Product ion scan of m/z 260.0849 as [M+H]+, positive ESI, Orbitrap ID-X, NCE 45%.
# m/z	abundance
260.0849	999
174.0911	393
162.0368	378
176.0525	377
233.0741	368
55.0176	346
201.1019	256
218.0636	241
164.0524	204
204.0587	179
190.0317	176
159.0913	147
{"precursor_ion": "C13H14N3OS+", "neutral_losses": "CHN (hydrogen cyanide) to 233.0741", "formula": "C13H13N3OS", "smiles": "CN1C(=O)CCc2cc(-c3csc(N)n3)ccc21"}
